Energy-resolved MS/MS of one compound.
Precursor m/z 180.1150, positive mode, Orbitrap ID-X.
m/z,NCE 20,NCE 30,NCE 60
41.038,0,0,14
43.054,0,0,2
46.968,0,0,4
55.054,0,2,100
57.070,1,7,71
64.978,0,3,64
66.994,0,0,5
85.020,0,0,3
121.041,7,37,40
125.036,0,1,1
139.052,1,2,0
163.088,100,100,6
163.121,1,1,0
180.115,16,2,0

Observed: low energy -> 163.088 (C7H16O2P+) base peak; high energy -> 55.054 (C4H7+) base peak.
{"adduct": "[M+H]+", "formula": "C7H18NO2P", "class": "Organophosphorus compounds", "smiles": "CCCCP(=O)(O)CCCN"}
